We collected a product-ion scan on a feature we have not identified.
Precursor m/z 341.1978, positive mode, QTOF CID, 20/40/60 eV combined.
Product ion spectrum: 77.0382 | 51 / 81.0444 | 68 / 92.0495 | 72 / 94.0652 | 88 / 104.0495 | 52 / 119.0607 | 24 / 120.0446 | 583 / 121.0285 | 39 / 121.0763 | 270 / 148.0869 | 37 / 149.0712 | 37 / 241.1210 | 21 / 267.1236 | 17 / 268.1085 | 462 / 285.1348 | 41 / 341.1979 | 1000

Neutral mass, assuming [M+H]+: 341.1978 - 1.0073 = 340.1905 Da.
Within 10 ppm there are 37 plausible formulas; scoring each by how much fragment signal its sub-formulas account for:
C16H25FN4O3 -1.6 ppm, 67%
C19H24N4O2 +1.8 ppm, 93%
C12H21FN10O +6.3 ppm, 67%
Fragment-based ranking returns C19H24N4O2; error = +1.8 ppm, RDBE = 10.
Identify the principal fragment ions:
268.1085 C15H14N3O2+, loss of C4H11N
121.0763 C7H9N2+, loss of C12H16N2O2
120.0446 C7H6NO+, loss of C12H19N3O
94.0652 C6H8N+, loss of C13H17N3O2
92.0495 C6H6N+, loss of C13H19N3O2
Give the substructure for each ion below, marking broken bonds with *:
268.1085 *C(=O)c1ccc(NC(=O)C2CCn3cncc3C2)cc1
121.0763 *C1CCn2cncc2C1
94.0652 *Nc1ccc(*)cc1
92.0495 *Nc1ccc(*)cc1
Everything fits N-{4-[(butan-2-yl)carbamoyl]phenyl}-5H,6H,7H,8H-imidazo[1,5-a]pyridine-7-carboxamide, C19H24N4O2, SMILES CCC(C)NC(=O)c1ccc(NC(=O)C2CCn3cncc3C2)cc1.
